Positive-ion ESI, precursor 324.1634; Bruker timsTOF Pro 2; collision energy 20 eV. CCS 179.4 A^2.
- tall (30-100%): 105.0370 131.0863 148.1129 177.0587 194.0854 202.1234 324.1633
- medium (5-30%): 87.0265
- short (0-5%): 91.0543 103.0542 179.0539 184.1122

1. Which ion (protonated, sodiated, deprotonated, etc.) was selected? [M+H]+
2. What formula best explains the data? C17H25NO3S
3. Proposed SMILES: CC(C)CS(=O)(=O)CCC(=O)NCC1(c2ccccc2)CC1
